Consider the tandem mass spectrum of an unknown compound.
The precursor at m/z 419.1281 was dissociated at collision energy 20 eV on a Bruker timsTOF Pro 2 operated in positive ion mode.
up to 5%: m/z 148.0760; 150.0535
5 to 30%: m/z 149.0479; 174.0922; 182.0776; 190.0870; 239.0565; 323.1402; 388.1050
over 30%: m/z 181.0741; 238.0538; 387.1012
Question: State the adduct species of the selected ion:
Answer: [M+H]+
Question: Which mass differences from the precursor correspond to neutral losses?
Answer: CH4O (methanol) to 387.1012
Question: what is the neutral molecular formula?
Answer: C20H22N2O6S
Question: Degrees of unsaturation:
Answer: 11
Question: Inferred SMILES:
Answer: COC(=O)c1ccc(C)c(NS(=O)(=O)c2ccc3c(c2)CC(C)N3C(C)=O)c1O
